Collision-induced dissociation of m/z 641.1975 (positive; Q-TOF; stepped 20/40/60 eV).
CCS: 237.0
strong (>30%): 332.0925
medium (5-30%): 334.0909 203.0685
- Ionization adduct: [2M+Na]+
- Give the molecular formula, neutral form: C15H19NO4S
- Structure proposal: COc1cc(CC(=O)NC2(C(=O)O)CCSC2)ccc1C
